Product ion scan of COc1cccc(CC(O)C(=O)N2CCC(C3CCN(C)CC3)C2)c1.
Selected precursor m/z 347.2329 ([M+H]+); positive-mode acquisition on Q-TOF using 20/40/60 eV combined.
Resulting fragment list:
m/z & intensidade \\
347.234 & 999 \\
197.164 & 37 \\
195.149 & 126 \\
169.170 & 248 \\
167.155 & 48 \\
160.112 & 53 \\
152.144 & 146 \\
151.076 & 45 \\
138.128 & 54 \\
133.065 & 46 \\
96.081 & 55 \\
91.054 & 70 \\
